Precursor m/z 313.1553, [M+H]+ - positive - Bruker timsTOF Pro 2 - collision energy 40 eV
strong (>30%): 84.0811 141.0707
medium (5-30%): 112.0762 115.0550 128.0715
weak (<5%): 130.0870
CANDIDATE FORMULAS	C18H20N2O3 (+2.0 ppm), C15H24ClF3O (+4.0 ppm), C10H25ClN6OS (-6.0 ppm); 37 CHNOPSFCl formulas within 10 ppm
FORMULA	C18H20N2O3
FRAGMENTS	141.0707 C11H9+; 130.0870 C6H12NO2+; 128.0715 C6H10NO2+; 112.0762 C6H10NO+; 84.0811 C5H10N+
SMILES	CC1(C(=O)O)CCN(C(=O)NCc2ccc3ccccc3c2)C1
